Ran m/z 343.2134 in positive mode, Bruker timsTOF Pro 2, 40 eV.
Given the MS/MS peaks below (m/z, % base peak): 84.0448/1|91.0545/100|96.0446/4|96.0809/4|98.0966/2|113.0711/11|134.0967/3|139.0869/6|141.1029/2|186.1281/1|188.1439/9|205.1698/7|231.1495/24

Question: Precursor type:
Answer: [M+H]+
Question: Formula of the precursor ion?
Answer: C19H27N4O2+
Question: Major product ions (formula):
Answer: 231.1495 C14H19N2O+; 205.1698 C13H21N2+; 188.1439 C13H18N+; 113.0711 C5H9N2O+; 91.0545 C7H7+
Question: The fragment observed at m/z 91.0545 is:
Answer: C7H7+
Question: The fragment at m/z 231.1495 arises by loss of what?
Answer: C5H8N2O
Question: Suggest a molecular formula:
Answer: C19H26N4O2
Question: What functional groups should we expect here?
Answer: tertiary amine; urea; benzene ring; piperidine
Question: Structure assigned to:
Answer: 1-[(1-benzylpiperidin-3-yl)methyl]-3-[(5-methyl-1,2-oxazol-3-yl)methyl]urea
Question: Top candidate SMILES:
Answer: Cc1cc(CNC(=O)NCC2CCCN(Cc3ccccc3)C2)no1
